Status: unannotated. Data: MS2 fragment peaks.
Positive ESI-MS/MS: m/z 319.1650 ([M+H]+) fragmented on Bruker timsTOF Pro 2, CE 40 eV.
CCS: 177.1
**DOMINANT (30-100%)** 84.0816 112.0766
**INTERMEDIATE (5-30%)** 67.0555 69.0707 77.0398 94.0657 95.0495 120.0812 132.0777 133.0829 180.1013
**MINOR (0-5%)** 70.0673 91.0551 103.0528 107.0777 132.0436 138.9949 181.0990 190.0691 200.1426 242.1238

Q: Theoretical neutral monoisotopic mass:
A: 318.1580
Q: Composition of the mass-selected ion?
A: C17H23N2O4+
Q: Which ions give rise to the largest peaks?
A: 112.0766 C6H10NO+; 95.0495 C6H7O+; 84.0816 C5H10N+
Q: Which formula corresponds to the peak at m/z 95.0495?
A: C6H7O+
Q: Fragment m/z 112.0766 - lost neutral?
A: C11H13NO3
Q: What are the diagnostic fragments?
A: 91.0551 = benzyl/tropylium; 77.0398 = phenyl
Q: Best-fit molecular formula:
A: C17H22N2O4
Q: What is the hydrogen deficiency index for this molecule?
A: 8
Q: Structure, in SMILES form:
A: COC(=O)C(C)c1ccc(NC(=O)C2CCCCC(=O)N2)cc1
